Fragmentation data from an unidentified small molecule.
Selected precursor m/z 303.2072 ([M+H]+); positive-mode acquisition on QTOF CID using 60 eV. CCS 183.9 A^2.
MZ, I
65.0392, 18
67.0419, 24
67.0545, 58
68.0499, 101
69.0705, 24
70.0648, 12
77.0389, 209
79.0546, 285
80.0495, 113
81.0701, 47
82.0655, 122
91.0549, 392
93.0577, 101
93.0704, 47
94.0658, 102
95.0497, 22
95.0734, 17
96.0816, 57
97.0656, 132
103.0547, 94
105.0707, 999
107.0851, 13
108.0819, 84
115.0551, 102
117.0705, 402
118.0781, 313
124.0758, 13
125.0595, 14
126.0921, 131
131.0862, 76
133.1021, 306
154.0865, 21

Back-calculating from [M+H]+, 303.2072 - 1.0073 yields a neutral mass of 302.1999 Da.
Exam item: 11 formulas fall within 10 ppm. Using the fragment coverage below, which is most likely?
C11H26N8S -0.6 ppm, 77%
C18H26N2O2 +1.6 ppm, 99%
C11H23FN8O +6.7 ppm, 85%
C16H25F3N2 +9.7 ppm, 77%
The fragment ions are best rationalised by C18H26N2O2 (delta +1.6 ppm, RDBE 7).
Given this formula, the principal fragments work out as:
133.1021 C10H13+, loss of C8H14N2O2
126.0921 C7H12NO+, loss of C11H15NO
118.0781 C9H10+, loss of C9H17N2O2
117.0705 C9H9+, loss of C9H18N2O2
105.0707 C8H9+, loss of C10H18N2O2
97.0656 C6H9O+, loss of C12H18N2O
91.0549 C7H7+, loss of C11H20N2O2; benzyl/tropylium
79.0546 C6H7+, loss of C12H20N2O2
77.0389 C6H5+, loss of C12H22N2O2; phenyl
Substructures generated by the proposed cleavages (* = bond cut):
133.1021 *Cc1ccc(C(C)C)cc1
126.0921 *C12CCOCC1CNC2
118.0781 *c1ccc(C(C)C)cc1
117.0705 *c1ccc(C(C)C)cc1
Identified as rac-(3aR,7aR)-N-{[4-(propan-2-yl)phenyl]methyl}-octahydropyrano[3,4-c]pyrrole-7a-carboxamide (C18H26N2O2); SMILES: CC(C)c1ccc(CNC(=O)C23CCOCC2CNC3)cc1
